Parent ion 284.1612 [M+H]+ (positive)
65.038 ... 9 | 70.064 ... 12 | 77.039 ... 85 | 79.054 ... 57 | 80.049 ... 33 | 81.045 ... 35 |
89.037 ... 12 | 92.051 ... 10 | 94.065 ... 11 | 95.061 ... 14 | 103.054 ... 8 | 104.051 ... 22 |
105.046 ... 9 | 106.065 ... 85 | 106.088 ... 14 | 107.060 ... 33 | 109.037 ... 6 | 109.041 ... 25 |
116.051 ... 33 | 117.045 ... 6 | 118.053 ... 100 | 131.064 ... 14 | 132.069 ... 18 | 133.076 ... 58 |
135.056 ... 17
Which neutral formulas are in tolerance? C13H21N3O4 (+2.5 ppm), C16H20F3N (-3.0 ppm), C8H22ClN7O2 (+5.6 ppm), C13H22ClN5 (-8.7 ppm), C13H24ClF2NO (+8.7 ppm); 17 CHNOPSFCl formulas within 10 ppm. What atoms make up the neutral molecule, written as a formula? C13H21N3O4. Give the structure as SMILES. CN(CC(O)CO)C(=O)c1c[nH]nc1C1CCOCC1. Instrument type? Bruker timsTOF Pro 2. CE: 60 eV. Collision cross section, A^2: 161.6.
